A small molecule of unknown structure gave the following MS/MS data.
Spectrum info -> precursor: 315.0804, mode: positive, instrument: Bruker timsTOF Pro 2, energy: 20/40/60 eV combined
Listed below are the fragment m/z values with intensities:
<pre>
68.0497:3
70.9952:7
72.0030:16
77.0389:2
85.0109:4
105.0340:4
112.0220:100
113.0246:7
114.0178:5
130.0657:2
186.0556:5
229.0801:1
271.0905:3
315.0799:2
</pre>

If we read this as [M+H]+, the neutral should be 315.0804 - 1.0073 = 314.0731 Da.
Formula: C16H14N2O3S, +1.9 ppm, RDBE 11 (one of 68 candidates at 10 ppm).
Fragment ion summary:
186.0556 C11H8NO2+, loss of C5H7NOS
112.0220 C5H6NS+, loss of C11H9NO3
Annotation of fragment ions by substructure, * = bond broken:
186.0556 *C(=O)c1nc(C)oc1-c1ccccc1
112.0220 *Cc1nc(C)cs1
It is (4-methyl-1,3-thiazol-2-yl)methyl 2-methyl-5-phenyl-1,3-oxazole-4-carboxylate, C16H14N2O3S; SMILES string Cc1csc(COC(=O)c2nc(C)oc2-c2ccccc2)n1.
